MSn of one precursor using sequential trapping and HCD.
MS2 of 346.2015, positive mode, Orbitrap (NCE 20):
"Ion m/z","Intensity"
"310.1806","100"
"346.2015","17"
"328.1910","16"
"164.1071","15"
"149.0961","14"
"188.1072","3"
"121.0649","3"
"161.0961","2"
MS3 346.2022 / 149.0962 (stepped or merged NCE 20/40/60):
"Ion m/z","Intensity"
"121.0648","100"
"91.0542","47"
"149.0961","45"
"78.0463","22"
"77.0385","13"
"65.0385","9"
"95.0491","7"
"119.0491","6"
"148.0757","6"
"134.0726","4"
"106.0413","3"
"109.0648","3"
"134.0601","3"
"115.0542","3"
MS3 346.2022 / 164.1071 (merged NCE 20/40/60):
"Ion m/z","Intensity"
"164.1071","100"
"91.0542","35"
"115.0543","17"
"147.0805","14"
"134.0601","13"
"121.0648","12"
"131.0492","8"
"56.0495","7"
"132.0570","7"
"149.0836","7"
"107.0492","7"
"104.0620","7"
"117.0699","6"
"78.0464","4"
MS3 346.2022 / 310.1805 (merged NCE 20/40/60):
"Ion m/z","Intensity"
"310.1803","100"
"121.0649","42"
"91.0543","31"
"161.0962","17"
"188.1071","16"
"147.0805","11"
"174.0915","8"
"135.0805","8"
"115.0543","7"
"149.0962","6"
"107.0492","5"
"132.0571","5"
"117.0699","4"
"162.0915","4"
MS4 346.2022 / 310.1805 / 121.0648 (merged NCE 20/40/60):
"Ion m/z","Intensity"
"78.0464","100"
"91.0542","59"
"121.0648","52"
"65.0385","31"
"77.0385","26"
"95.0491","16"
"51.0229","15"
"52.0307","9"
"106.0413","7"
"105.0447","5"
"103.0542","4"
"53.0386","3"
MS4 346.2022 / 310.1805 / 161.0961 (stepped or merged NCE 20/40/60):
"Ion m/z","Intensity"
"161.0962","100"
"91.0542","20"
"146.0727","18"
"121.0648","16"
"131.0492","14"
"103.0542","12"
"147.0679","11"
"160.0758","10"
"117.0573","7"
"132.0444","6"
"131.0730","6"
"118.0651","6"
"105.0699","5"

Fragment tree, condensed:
C20H28NO4+, minus C10H15NO3 gives C10H13O+
C20H28NO4+, minus C10H14O3 gives C10H14NO+
C20H28NO4+, minus H4O2 gives C20H24NO2+, minus C12H15NO gives C8H9O+
C20H28NO4+, minus H4O2 gives C20H24NO2+, minus C9H11NO gives C11H13O+
Question: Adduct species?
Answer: [M+H]+
Question: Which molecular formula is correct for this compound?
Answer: C20H27NO4
Question: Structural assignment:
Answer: COc1ccc(C(O)C(C)NC(C)C(O)c2ccc(OC)cc2)cc1
Question: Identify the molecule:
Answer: 2-{[2-hydroxy-2-(4-methoxyphenyl)-1-methylethyl]amino}-1-(4-methoxyphenyl)-1-propanol
